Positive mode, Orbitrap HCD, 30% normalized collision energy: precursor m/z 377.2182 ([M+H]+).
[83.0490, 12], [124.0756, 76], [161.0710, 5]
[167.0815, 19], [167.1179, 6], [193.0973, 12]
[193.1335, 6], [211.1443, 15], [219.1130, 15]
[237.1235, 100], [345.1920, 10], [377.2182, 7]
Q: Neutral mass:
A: 376.2111
Q: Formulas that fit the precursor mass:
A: C19H28N4O4 (-0.4 ppm), C19H36O3S2 (+0.9 ppm), C16H32ClF3N2O2 (+1.3 ppm), C14H28F4N4O3 (+3.1 ppm), C17H33N2O5P (-4.7 ppm); 25 CHNOPSFCl formulas within 5 ppm
Q: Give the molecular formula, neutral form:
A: C19H28N4O4
Q: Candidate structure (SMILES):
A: COCCn1nc2c(c1C(=O)NCCc1nc(C)oc1C)CC(C)OC2C
